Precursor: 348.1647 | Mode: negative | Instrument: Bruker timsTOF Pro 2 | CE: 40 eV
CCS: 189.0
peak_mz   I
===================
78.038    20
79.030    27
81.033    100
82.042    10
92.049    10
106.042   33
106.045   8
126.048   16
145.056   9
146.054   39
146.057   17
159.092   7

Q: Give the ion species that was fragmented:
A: [M-H]-
Q: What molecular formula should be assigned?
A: C17H21F2N5O
Q: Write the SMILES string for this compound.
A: O=C(Nc1cnn(CC(F)F)c1)NC1CCCN(c2ccccc2)C1
